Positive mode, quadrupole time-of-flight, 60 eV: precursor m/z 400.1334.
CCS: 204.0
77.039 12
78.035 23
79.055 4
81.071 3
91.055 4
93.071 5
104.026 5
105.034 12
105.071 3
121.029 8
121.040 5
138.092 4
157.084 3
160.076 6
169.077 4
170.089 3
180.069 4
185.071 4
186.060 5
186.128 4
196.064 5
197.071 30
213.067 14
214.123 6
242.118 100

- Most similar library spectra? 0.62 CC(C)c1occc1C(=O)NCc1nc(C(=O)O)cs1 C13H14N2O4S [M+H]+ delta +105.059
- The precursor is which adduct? [M+H]+
- Determine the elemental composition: C20H21N3O4S
- Main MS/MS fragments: 197.071 C12H9N2O+; 121.040 C6H5N2O+; 105.034 C7H5O+; 78.035 C5H4N+; 77.039 C6H5+
- Anything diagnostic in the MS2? 105.034 = benzoyl, 77.039 = phenyl
- Identify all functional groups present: amide, alcohol, sulfonamide, benzene ring, pyridine, pyrrolidine
- Putative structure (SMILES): O=C(Nc1ccccn1)c1ccc(S(=O)(=O)N2CC3CC4CC3C2C4O)cc1
- What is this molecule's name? 4-({2-hydroxy-4-azatricyclo[4.2.1.0,3,7]nonan-4-yl}sulfonyl)-N-(pyridin-2-yl)benzamide
